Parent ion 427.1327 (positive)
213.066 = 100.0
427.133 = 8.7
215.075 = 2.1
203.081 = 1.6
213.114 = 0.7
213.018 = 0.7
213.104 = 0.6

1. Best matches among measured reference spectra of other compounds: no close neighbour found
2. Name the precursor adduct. [M+H]+
3. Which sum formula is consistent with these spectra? C22H20ClFN4O2
4. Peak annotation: 213.066 C12H9N2O2+
5. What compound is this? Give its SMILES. c1nc(-c2ccccc2)cc(=O)n1CC(=O)N1CCN(c2ccc(F)c(Cl)c2)CC1
6. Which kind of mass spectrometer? Orbitrap ID-X
7. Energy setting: 20% (normalized)
